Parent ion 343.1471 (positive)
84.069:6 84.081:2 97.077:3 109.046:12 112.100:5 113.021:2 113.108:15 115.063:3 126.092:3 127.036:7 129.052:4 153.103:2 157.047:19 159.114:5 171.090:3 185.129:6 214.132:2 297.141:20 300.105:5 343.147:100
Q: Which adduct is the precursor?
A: [M+H]+
Q: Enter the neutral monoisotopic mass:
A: 342.1391
Q: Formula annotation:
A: C16H20F2N2O4
Q: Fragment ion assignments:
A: 297.141 C15H19F2N2O2+; 157.047 C8H7F2O+; 113.108 C6H13N2+
Q: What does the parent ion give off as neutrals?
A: CH2O2 (formic acid (or H2O + CO)) to 297.141
Q: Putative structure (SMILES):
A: O=C(C(C)Oc1cccc(F)c1F)N1CCN(C(C)C(=O)O)CC1
Q: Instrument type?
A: Bruker timsTOF Pro 2
Q: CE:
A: stepped 20/40/60 eV
Q: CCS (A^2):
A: 177.3
